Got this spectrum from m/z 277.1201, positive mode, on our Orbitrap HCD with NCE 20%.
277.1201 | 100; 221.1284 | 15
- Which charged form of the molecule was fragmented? [M+Na]+
- Neutral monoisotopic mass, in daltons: 254.1307
- Formula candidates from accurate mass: C8H20FN4O2P (+0.3 ppm), C17H18O2 (+0.8 ppm), C12H21F3S (-2.9 ppm), C11H24Cl2N2 (-3.0 ppm), C12H19ClN4 (+4.2 ppm); 10 CHNOPSFCl formulas within 5 ppm
- Which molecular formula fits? C17H18O2
- Name: Benzoin isopropyl ether
- Structural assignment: CC(C)OC(C(=O)c1ccccc1)c1ccccc1
